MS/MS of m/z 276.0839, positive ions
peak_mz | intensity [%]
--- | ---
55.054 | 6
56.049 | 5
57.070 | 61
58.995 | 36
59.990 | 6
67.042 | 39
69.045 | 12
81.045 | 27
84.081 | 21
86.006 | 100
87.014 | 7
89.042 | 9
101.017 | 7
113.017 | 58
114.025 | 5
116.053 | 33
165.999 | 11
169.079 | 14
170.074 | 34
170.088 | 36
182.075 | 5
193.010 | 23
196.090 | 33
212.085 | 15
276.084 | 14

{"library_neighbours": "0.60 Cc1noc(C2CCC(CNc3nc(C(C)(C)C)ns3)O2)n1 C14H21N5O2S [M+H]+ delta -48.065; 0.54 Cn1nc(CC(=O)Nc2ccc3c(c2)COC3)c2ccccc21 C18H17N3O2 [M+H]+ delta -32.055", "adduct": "[M+H]+", "candidate_formulas": "C9H17Cl2F2N3 (-0.5 ppm), C10H17N3O2S2 (+1.5 ppm), C8H19FNO4PS (+3.6 ppm); 16 CHNOPSFCl formulas within 5 ppm", "formula": "C10H17N3O2S2", "fragments": "196.090 C9H14N3S+; 170.074 C7H12N3S+; 86.006 C3H4NS+; 58.995 C2H3S+; 57.070 C4H9+", "diagnostic_ions": "57.070 = butyl cation", "groups": "sulfone", "smiles": "CC(C)(C)c1nsc(N2CC(S(C)(=O)=O)C2)n1", "instrument": "Orbitrap ID-X", "collision_energy": "NCE 45"}
